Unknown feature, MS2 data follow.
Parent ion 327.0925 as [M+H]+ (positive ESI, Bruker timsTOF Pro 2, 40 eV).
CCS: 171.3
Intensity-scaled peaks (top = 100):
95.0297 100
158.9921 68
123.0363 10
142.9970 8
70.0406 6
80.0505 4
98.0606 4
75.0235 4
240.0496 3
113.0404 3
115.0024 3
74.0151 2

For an [M+H]+ ion, the uncharged species has mass 327.0925 - 1.0073 = 326.0852 Da.
Accurate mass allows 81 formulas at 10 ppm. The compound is C13H15FN4O3S (+1.0 ppm, 8 rings plus double bonds).
Which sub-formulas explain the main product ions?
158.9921 C6H4FO2S+, loss of C7H12N4O
142.9970 C6H4FOS+, loss of C7H12N4O2
98.0606 C5H8NO+, loss of C8H8FN3O2S
95.0297 C6H4F+, loss of C7H12N4O3S
70.0406 C2H4N3+, loss of C11H12FNO3S
The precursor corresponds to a C13H15FN4O3S species with structure n1nccn1CC1(O)CCN(S(=O)(=O)c2ccc(F)cc2)C1.
